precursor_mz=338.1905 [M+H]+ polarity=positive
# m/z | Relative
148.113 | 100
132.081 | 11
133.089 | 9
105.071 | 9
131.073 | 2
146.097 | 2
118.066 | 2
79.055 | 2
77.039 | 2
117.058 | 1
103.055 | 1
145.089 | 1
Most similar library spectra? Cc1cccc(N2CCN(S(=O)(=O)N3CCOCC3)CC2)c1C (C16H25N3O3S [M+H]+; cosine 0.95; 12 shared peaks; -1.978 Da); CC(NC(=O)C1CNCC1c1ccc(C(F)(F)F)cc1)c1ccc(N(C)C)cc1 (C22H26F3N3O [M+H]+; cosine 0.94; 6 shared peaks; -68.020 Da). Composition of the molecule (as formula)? C17H27N3O2S. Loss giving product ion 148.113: C7H14N2O2S. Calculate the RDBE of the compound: 6. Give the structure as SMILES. Cc1cccc(C)c1N1CCN(S(=O)(=O)N2CCCCC2)CC1. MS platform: Bruker timsTOF Pro 2. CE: 60 eV. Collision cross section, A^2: 176.8.
